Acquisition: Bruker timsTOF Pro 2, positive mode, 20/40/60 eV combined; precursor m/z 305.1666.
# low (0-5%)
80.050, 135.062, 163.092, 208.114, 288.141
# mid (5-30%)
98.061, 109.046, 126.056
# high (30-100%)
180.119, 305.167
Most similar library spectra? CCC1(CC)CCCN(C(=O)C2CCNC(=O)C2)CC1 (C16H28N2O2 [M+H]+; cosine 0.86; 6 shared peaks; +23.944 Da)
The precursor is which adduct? [M+H]+
MolecularFormula: C17H21FN2O2
SMILES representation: C1CNC(=O)CC1C(=O)N1CCC(Cc2ccc(F)cc2)C1
State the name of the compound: 4-{3-[(4-fluorophenyl)methyl]pyrrolidine-1-carbonyl}piperidin-2-one
